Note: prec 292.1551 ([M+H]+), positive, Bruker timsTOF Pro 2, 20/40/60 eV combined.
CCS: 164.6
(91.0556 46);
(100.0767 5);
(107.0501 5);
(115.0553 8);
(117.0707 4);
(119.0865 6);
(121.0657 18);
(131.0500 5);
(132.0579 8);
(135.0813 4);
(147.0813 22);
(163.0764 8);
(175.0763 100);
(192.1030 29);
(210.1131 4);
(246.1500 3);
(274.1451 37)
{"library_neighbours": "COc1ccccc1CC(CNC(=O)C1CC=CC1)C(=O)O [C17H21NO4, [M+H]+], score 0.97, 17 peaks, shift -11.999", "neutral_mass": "291.1471", "formula": "C16H21NO4", "fragments": "274.1451 C16H20NO3+; 192.1030 C11H14NO2+; 175.0763 C11H11O2+; 163.0764 C10H11O2+; 147.0813 C10H11O+; 132.0579 C9H8O+; 121.0657 C8H9O+; 91.0556 C7H7+", "neutral_losses": "H2O (water) to 274.1451", "smiles": "COc1ccccc1CC(CNC(=O)C1CCC1)C(=O)O"}
